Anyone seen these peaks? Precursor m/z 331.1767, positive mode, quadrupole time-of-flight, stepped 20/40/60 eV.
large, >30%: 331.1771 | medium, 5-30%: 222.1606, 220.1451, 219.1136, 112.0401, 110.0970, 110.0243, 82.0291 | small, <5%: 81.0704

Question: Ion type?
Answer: [M+H]+
Question: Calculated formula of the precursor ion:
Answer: C17H23N4O3+
Question: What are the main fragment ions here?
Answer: 222.1606 C12H20N3O+, 219.1136 C12H15N2O2+, 110.0970 C7H12N+, 110.0243 C5H4NO2+, 82.0291 C4H4NO+
Question: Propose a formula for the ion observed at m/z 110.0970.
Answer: C7H12N+
Question: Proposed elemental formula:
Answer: C17H22N4O3
Question: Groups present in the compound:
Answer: amide; pyrrolidine
Question: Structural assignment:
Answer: Cc1nocc1C(=O)N1CC2CCCC2(c2nc(C(C)C)no2)C1
